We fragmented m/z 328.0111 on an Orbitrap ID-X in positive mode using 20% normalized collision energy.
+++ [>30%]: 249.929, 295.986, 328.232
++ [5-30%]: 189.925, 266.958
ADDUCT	[M+H]+
NEUTRAL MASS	327.0041
FORMULA	C12H14BrN3OS
